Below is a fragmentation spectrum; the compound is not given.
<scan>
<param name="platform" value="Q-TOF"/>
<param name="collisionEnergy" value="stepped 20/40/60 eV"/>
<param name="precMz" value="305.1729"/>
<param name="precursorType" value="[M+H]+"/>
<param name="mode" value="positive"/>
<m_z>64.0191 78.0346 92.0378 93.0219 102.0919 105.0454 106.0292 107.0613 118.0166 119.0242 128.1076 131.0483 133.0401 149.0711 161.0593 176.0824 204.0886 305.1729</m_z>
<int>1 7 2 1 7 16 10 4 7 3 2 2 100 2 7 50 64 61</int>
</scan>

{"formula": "C14H20N6O2", "rdbe": "8", "name": "3-methyl-N-[2-(1,4-oxazepan-4-yl)ethyl]-3H-[1,2,3]triazolo[4,5-b]pyridine-6-carboxamide", "smiles": "Cn1nnc2cc(C(=O)NCCN3CCCOCC3)cnc21"}
